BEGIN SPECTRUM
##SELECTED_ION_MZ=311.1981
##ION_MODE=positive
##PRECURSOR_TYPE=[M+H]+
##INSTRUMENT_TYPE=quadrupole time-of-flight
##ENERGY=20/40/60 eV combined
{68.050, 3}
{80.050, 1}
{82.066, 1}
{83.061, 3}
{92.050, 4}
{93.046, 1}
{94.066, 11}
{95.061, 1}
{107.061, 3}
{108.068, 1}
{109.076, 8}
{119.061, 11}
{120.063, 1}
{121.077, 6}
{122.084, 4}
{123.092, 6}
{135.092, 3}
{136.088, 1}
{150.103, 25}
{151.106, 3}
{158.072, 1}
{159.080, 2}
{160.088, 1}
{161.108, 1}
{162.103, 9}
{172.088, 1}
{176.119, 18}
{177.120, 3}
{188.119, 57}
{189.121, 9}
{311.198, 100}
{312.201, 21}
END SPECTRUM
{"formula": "C17H22N6", "smiles": "Cc1cc(N2CCN(c3ccnc(C4CC4)n3)CC2)nc(C)n1"}
